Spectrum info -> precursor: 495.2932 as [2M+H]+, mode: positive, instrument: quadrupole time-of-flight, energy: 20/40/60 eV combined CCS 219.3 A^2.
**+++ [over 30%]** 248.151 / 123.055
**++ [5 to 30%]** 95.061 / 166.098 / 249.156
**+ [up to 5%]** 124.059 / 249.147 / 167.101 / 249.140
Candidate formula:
C12H17N5O
Q: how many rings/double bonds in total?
7
SMILES:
Cc1c(C(=O)N(C)Cc2cnn(C)c2)cnn1C
